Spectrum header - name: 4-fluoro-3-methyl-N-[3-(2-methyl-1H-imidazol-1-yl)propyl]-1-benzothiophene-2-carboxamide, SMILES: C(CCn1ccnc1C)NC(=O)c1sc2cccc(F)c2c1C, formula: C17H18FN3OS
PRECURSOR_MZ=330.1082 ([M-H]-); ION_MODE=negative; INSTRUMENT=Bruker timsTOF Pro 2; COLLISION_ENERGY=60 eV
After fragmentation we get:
	(165.018 100)
	(145.012 54)
	(164.010 49)
	(133.045 12)
Collision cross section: 202.7
